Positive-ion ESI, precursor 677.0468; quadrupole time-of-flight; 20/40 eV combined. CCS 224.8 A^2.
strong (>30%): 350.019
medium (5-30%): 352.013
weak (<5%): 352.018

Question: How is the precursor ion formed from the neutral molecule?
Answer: [2M+Na]+
Question: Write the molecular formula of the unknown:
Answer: C13H8F3N3O2S
Question: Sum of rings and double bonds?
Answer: 10
